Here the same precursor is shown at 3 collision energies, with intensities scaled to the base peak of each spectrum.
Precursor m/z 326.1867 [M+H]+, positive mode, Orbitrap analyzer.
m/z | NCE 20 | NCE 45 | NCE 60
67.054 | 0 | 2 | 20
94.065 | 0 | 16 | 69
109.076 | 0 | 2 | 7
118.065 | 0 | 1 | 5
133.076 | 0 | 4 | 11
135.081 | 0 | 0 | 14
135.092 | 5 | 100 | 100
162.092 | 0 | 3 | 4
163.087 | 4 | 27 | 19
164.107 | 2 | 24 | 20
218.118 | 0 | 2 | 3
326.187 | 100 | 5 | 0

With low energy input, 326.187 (C19H24N3O2+) is the prominent product ion; with high energy input, 135.092 (C8H11N2+) is.
Question: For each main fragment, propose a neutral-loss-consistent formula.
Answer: 164.107 C10H14NO+, 163.087 C9H11N2O+, 135.092 C8H11N2+, 135.081 C9H11O+, 133.076 C8H9N2+, 94.065 C6H8N+, 67.054 C5H7+
Question: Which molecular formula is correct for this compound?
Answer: C19H23N3O2
Question: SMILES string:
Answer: COc1ccc2c(c1)CCN(C(=O)C1CCc3nc(C)[nH]c3C1)C2
